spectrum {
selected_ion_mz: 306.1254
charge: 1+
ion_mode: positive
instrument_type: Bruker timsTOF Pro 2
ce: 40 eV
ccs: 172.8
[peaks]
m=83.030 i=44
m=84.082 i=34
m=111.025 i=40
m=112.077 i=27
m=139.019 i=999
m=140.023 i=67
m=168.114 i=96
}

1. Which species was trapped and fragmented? [M+H]+
2. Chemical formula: C15H16FN3O3
3. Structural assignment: C1(c2nc(C)no2)CCN(C(=O)c2ccc(O)cc2F)CC1
